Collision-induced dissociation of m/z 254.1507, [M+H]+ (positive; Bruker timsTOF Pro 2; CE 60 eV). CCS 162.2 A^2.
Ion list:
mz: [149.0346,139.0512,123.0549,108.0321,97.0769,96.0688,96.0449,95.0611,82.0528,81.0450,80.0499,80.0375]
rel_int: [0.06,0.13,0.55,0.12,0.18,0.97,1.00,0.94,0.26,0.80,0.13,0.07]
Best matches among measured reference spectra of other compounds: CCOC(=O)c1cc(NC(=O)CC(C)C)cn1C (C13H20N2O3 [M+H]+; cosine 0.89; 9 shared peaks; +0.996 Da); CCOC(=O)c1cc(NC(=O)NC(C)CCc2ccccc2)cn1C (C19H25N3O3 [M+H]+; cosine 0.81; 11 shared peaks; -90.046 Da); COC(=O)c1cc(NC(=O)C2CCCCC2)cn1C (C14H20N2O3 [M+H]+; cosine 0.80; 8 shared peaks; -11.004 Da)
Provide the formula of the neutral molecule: C12H19N3O3
From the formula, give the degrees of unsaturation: 5
Assigned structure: CCOC(=O)c1cc(NC(=O)NC(C)C)cn1C
